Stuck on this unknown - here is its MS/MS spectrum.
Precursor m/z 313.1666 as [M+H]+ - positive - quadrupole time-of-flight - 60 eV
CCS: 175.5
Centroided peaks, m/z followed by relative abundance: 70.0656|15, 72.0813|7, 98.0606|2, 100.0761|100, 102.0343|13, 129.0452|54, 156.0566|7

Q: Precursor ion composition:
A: C17H21N4O2+
Q: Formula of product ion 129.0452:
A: C8H5N2+
Q: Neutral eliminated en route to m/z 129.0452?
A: C9H16N2O2
Q: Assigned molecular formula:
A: C17H20N4O2
Q: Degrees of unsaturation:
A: 10
Q: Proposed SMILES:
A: O=C(c1nccc2cccnc12)N1CC(CN2CCOCC2)C1
Q: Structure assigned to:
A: 8-{3-[(morpholin-4-yl)methyl]azetidine-1-carbonyl}-1,7-naphthyridine
